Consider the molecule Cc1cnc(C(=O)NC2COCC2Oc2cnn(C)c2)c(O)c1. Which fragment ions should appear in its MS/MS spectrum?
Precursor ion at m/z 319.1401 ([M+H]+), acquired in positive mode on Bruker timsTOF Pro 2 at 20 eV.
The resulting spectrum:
peak_mz  Rel. Int.  assignment
99.057  85  C4H7N2O+
136.040  269  C7H6NO2+
137.072  55  C7H9N2O+
138.073  52
139.085  28  C7H11N2O+
140.084  41  C6H10N3O+
149.072  89  C8H9N2O+
153.066  229  C7H9N2O2+
166.098  87  C8H12N3O+
167.082  455  C8H11N2O2+
184.109  468  C8H14N3O2+
190.093  90
191.083  58  C10H11N2O2+
301.129  86  C15H17N4O3+
319.140  999  C15H19N4O4+
